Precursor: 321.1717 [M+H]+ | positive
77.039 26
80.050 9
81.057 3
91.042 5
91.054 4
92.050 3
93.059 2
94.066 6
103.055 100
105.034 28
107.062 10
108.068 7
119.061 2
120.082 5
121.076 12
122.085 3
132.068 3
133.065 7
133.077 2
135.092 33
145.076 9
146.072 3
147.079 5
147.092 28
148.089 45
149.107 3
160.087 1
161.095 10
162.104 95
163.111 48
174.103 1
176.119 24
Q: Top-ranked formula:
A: C19H20N4O
Q: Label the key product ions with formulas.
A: 176.119 C10H14N3+, 162.104 C9H12N3+, 148.089 C8H10N3+, 147.092 C9H11N2+, 135.092 C8H11N2+, 121.076 C7H9N2+, 107.062 C6H7N2+, 77.039 C6H5+
Q: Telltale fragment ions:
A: 77.039 = phenyl
Q: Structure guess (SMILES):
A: CCc1ncc2c(n1)CN(Cc1ncc(-c3ccccc3)o1)CC2
Q: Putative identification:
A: 2-({2-ethyl-5H,6H,7H,8H-pyrido[3,4-d]pyrimidin-7-yl}methyl)-5-phenyl-1,3-oxazole
Q: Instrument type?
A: Bruker timsTOF Pro 2
Q: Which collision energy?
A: 60 eV
Q: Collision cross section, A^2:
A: 180.8
